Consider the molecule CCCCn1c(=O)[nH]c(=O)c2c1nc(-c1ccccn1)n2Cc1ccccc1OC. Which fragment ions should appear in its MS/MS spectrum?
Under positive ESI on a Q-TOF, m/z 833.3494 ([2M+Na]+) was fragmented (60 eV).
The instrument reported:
abundant | 121.0643 [C8H9O+]
less abundant | 91.0525
Ion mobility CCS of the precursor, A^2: 283.8
